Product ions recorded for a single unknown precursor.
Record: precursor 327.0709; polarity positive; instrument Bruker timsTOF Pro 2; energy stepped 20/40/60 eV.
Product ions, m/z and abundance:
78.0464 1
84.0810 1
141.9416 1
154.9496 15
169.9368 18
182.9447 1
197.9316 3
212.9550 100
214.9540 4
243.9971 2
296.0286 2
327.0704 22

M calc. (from [M+H]+): 327.0709 - 1.0073 = 326.0636 Da
Elemental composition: C14H19BrN2O2, +1.9 ppm, RDBE 6.
So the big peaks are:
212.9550 C8H6BrO2+, loss of C6H14N2
197.9316 C7H3BrO2+, loss of C7H17N2
169.9368 C6H3BrO+, loss of C8H17N2O
154.9496 C6H4Br+, loss of C8H16N2O2
Q: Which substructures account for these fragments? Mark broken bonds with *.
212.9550 *C(=O)c1ccc(Br)cc1OC
197.9316 *Oc1cc(Br)ccc1C(*)=O
169.9368 *Oc1cc(Br)ccc1*
154.9496 *c1ccc(Br)cc1*
All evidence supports C14H19BrN2O2 with the connectivity CNC1CCN(C(=O)c2ccc(Br)cc2OC)CC1.
